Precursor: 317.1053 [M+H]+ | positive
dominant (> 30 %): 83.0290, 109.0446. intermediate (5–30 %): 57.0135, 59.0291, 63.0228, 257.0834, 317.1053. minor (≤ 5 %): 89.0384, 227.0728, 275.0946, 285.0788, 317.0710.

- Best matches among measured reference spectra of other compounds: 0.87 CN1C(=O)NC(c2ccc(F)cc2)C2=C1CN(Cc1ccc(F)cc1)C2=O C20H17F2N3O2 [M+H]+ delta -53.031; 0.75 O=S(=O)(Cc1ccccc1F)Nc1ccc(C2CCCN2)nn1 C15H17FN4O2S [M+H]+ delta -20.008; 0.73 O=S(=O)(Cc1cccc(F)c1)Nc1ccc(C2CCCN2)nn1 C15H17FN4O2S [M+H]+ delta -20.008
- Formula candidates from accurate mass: C10H16F4N4OS (-0.2 ppm), C9H19Cl2FN6O (-0.4 ppm), C15H13FN4O3 (+2.7 ppm), C11H12N10S (+4.2 ppm); 27 CHNOPSFCl formulas within 5 ppm
- Elemental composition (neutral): C15H13FN4O3
- Translate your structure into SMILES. COC(=O)Cn1cnc2c(cnn2Cc2ccccc2F)c1=O
- Which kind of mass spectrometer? Orbitrap ID-X, MSn scans merged into one pseudo-MS2
- CE: NCE 20/30/40/60 merged
